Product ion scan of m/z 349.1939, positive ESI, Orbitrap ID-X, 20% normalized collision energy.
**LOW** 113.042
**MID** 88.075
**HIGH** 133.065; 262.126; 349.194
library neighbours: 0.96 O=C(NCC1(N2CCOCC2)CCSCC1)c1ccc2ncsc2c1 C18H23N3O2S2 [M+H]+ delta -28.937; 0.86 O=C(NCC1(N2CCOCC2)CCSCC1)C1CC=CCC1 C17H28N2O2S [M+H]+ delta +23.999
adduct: [M+H]+
formula: C19H28N2O2S
precursor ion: C19H29N2O2S+
rdbe: 7
name: 2,5-dimethyl-N-{[4-(morpholin-4-yl)thian-4-yl]methyl}benzamide
smiles: C1CC(CNC(=O)c2cc(C)ccc2C)(N2CCOCC2)CCS1
